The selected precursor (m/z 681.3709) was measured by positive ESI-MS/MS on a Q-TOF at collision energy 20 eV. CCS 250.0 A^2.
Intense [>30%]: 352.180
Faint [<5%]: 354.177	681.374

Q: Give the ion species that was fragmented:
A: [2M+Na]+
Q: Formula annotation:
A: C19H24FN3O
Q: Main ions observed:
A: 352.180 C19H24FN3NaO+
